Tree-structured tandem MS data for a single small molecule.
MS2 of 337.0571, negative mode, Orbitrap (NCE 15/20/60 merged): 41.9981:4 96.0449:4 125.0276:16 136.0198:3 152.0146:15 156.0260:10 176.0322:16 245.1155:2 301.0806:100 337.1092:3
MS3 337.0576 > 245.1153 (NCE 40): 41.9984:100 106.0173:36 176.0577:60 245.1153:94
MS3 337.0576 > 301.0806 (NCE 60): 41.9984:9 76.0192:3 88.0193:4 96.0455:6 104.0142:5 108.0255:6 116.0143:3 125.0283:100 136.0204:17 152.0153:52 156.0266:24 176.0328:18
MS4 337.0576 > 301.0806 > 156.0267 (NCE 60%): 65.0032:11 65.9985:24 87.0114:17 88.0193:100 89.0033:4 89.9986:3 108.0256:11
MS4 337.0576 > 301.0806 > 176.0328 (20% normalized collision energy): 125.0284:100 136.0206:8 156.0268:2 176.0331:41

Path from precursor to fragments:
C13H13ClF3N2O3- -(ClH)-> C13H12F3N2O3- -(C6H8FNO2)-> C7H4F2NO-
C13H13ClF3N2O3- -(ClH)-> C13H12F3N2O3- -(C6H7NO2)-> C7H5F3NO-
State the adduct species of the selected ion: [M+Cl]-
Composition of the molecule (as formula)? C13H13F3N2O3
Tentative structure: O=C1CCCC(C(=O)Nc2ccc(OC(F)F)c(F)c2)N1
